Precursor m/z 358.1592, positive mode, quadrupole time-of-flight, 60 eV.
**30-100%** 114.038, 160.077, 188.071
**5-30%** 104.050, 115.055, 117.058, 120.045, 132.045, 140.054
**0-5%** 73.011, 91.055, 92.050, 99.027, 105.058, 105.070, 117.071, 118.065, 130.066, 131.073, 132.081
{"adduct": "[M+H]+", "formula": "C19H23N3O2S", "smiles": "O=C1CCCN1c1ccc(C(=O)N(C)C(C)c2sc(C)nc2C)cc1"}
